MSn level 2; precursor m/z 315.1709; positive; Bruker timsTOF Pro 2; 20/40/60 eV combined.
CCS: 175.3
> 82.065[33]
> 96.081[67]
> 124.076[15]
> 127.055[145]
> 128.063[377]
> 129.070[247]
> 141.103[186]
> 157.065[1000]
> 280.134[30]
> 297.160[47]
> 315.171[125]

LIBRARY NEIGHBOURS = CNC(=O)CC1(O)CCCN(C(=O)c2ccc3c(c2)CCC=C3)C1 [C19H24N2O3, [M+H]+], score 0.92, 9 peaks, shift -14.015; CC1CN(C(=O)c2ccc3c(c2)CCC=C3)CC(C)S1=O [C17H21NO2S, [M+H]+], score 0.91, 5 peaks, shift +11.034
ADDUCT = [M+H]+
FORMULA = C18H22N2O3
PRECURSOR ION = C18H23N2O3+
FRAGMENTS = 157.065 C11H9O+, 141.103 C7H13N2O+, 129.070 C10H9+, 128.063 C10H8+, 127.055 C10H7+
GROUPS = amide, alcohol, benzene ring, piperidine
SMILES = NC(=O)CC1(O)CCCN(C(=O)c2ccc3c(c2)CCC=C3)C1
